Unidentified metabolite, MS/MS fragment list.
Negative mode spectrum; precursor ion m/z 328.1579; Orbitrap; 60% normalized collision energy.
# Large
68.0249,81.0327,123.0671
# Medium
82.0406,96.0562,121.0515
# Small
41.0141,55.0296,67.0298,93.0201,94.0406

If [M-H]- is correct, the neutral compound is 328.1579 + 1.0073 = 329.1652 Da.
Taking C17H20FN5O from the 17 candidates at 5 ppm (0.0 ppm error, RDBE 10).
Which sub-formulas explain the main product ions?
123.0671 C5H7N4-, loss of C12H12FNO
121.0515 C5H5N4-, loss of C12H14FNO
96.0562 C4H6N3-, loss of C13H13FN2O
82.0406 C3H4N3-, loss of C14H15FN2O
81.0327 C3H3N3-, loss of C14H16FN2O
68.0249 C2H2N3-, loss of C15H17FN2O
Fragments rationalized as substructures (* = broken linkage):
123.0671 *N1CCn2ncnc2C1
121.0515 *N1CCn2ncnc2C1
68.0249 *c1ncnn1*
Best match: O=C(NCC1(Cc2ccc(F)cc2)CC1)N1CCn2ncnc2C1 [C17H20FN5O]
